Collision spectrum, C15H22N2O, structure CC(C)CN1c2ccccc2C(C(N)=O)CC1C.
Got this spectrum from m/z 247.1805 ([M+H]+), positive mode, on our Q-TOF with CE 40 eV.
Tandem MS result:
mz:146.0971 relInt:100 / mz:131.0733 relInt:18 / mz:118.0657 relInt:15 / mz:130.0658 relInt:8 /
mz:117.0577 relInt:6 / mz:132.0448 relInt:4 / mz:160.1126 relInt:4 / mz:106.0661 relInt:4 /
mz:144.0811 relInt:4 / mz:202.1596 relInt:4 / mz:146.0602 relInt:3 / mz:129.0700 relInt:3 /
mz:158.0969 relInt:2 / mz:91.0548 relInt:2 / mz:105.0704 relInt:2
CCS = 155.2
